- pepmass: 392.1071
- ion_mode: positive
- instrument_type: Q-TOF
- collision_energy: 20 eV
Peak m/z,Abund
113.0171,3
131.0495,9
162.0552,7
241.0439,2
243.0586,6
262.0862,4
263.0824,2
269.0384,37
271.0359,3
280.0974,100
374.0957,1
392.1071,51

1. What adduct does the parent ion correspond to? [M+H]+
2. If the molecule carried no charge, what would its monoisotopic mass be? 391.0991
3. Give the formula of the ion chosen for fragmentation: C21H18N3O3S+
4. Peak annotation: 280.0974 C17H14NO3+; 269.0384 C14H9N2O2S+; 131.0495 C9H7O+
5. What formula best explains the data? C21H17N3O3S
6. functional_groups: amide, phenol, thioether, benzene ring, furan, pyrimidine
7. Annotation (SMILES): Cc1ccc(NC(=O)c2oc3ccccc3c2CSc2ncccn2)c(O)c1
